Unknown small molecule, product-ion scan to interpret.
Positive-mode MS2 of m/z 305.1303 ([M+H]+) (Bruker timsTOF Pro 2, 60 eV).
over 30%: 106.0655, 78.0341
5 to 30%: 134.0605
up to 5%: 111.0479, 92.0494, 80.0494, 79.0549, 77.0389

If [M+H]+ is correct, the neutral compound is 305.1303 - 1.0073 = 304.1230 Da.
Formula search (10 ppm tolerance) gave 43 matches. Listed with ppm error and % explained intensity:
C13H18F2N2O4 -1.4 ppm, 100%
C16H17FN2O3 +2.3 ppm, 100%
C14H14F2N6 -5.8 ppm, 100%
The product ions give C16H17FN2O3 and C14H14F2N6 the same support; formula: C16H17FN2O3 (+2.3 ppm, RDBE 9).
Annotated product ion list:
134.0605 C8H8NO+, loss of C8H10FNO2
106.0655 C7H8N+, loss of C9H10FNO3
78.0341 C5H4N+, loss of C11H14FNO3
77.0389 C6H5+, loss of C10H13FN2O3; phenyl
Answer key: N-(5-fluoro-2,4-dimethoxyphenyl)-3-(pyridin-2-yl)propanamide (C16H17FN2O3); SMILES c1(OC)cc(OC)c(NC(=O)CCc2ccccn2)cc1F
